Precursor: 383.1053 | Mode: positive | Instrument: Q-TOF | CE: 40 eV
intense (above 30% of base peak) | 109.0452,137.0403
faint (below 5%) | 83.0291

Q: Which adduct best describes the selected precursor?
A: [M+H]+
Q: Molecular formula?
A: C15H18F4N2O3S
Q: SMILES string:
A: Cc1c(F)cccc1C(=O)N1CC(C(F)(F)F)C(S(=O)(=O)N(C)C)C1
